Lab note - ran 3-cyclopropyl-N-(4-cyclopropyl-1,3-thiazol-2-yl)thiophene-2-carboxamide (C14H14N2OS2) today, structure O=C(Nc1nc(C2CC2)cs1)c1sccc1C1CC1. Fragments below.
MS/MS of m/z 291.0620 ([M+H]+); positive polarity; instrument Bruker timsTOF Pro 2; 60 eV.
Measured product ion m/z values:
77.0386	62
79.0543	86
91.0541	3
97.0109	13
109.0112	2
121.0111	4
122.0192	3
123.0266	100
125.0222	5
